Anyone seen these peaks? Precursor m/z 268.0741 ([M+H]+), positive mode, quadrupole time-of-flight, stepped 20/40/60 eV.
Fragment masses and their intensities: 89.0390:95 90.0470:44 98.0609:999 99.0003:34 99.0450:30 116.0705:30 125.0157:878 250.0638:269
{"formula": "C13H14ClNO3", "smiles": "O=C(Cc1cccc(Cl)c1)NC1CC(C(=O)O)C1"}
